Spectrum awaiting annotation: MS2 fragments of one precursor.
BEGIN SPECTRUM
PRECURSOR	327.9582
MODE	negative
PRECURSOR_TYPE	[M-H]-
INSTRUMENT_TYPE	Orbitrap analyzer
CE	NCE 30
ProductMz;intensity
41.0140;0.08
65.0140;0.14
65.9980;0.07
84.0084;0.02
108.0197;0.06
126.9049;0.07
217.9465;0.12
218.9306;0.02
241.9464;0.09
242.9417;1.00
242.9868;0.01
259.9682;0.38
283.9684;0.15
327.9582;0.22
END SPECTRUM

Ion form [M-H]-; neutral M computed as 327.9582 + 1.0073 = 328.9655.
Allowing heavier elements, C10H8IN3O2 fits at -2.0 ppm (RDBE 8).
Sub-formulas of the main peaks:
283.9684 C9H7IN3-, loss of CO2
126.9049 I-, loss of C10H7N3O2; iodide
108.0197 C4H2N3O-, loss of C6H5IO
65.0140 C3HN2-, loss of C7H6INO2
Putative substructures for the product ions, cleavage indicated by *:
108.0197 *c1cc(=O)[nH]c(N)n1
The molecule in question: 2-amino-6-(4-iodophenoxy)-4-pyrimidinol (C10H8IN3O2), SMILES Nc1nc(Oc2ccc(I)cc2)cc(=O)[nH]1.
